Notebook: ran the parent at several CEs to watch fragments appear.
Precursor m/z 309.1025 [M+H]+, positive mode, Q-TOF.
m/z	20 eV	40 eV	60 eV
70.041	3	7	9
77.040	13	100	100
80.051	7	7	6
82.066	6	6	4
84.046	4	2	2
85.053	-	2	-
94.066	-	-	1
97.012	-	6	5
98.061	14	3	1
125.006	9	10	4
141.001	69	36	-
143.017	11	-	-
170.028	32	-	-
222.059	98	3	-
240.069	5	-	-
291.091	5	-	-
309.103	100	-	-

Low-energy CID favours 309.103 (C13H17N4O3S+), whereas high-energy CID favours 77.040 (C6H5+).
1. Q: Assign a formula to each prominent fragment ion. 222.059 C11H12NO2S+; 170.028 C7H8NO2S+; 143.017 C6H7O2S+; 141.001 C6H5O2S+; 125.006 C6H5OS+; 98.061 C5H8NO+; 77.040 C6H5+
2. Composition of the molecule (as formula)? C13H16N4O3S
3. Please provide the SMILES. O=S(=O)(c1ccccc1)N1CCC(O)(Cn2ccnn2)C1
